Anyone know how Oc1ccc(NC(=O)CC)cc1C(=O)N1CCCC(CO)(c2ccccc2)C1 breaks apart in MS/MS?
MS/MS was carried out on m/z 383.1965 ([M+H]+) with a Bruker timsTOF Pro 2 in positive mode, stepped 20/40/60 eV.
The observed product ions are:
80.0507 5
82.0666 6
91.0554 33
108.0456 13
164.0718 6
174.1287 100
192.0667 69
192.1392 54
365.1870 13
383.1973 62
